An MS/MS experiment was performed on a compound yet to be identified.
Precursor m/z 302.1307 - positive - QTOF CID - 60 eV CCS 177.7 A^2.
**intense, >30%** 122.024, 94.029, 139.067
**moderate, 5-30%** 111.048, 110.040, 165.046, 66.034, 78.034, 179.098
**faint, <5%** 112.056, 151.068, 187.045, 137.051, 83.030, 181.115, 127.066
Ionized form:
[M+H]+
Fragment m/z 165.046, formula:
C8H6FN2O+
m/z 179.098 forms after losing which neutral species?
C6H5NO2
Which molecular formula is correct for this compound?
C16H16FN3O2
Unsaturation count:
10
Title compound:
N-[3-fluoro-5-(pyrrolidin-1-yl)phenyl]-6-hydroxypyridine-3-carboxamide
What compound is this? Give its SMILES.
O=C(Nc1cc(F)cc(N2CCCC2)c1)c1ccc(O)nc1
